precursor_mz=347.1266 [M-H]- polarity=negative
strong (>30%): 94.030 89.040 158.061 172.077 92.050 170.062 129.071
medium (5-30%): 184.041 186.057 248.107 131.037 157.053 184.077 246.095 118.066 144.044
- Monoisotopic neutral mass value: 348.1335
- Best-fit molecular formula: C18H16N6O2
- What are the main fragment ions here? 172.077 C11H10NO-; 158.061 C10H8NO-; 94.030 C5H4NO-; 92.050 C6H6N-; 89.040 C7H5-
- Give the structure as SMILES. O=C(NC1CCN(c2ccccc2)C1=O)c1ccc(-c2nnn[nH]2)cc1
- Instrument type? Bruker timsTOF Pro 2
- Which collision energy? 40 eV
- Collision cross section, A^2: 198.1
